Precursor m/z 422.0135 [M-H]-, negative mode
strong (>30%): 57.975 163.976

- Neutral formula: C19H12F3NO3S2
- Main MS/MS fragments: 163.976 C8H4S2-, 57.975 CNS-
- Which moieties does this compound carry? carboxylic acid; lactam; thioether; benzene ring; trifluoromethyl
- Which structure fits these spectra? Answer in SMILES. O=C(O)c1ccc(C=C2SC(=S)N(Cc3cccc(C(F)(F)F)c3)C2=O)cc1
- Known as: CY-09
- Instrument: Orbitrap ID-X
- CE: NCE 60%
